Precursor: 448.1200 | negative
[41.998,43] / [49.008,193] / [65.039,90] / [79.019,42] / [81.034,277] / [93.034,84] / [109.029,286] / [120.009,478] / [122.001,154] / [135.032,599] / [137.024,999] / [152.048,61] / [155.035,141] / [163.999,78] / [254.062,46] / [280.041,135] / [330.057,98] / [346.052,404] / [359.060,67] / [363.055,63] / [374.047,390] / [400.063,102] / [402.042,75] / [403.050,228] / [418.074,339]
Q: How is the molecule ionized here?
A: [M-H]-
Q: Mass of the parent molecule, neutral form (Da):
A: 449.1275
Q: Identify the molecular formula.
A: C25H20FNO6
Q: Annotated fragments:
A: 418.074 C23H13FNO6-, 400.063 C23H11FNO5-, 280.041 C16H7FNO3-
Q: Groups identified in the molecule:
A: amide; methoxy; benzene ring; aryl fluoride
Q: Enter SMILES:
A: COc1cc(C(=O)Nc2ccc3oc(-c4ccccc4F)cc(=O)c3c2)cc(OC)c1OC
Q: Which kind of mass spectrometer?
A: Orbitrap ID-X
Q: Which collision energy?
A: NCE 60%
